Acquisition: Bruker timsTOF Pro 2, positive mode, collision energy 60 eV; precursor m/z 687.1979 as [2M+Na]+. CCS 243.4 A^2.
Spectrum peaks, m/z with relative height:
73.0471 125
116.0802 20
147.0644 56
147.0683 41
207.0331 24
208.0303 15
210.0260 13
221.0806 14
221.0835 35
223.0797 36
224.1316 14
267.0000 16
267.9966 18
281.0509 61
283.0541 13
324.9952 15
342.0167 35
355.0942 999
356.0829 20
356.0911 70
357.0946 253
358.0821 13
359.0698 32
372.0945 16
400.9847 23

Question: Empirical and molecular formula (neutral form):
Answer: C16H17ClN4O2
Question: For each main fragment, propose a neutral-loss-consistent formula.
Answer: 147.0644 C5H8N4Na+
Question: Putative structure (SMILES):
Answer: O=C(CC1CCCC(=O)N1)Nc1ccn(-c2ccc(Cl)cc2)n1
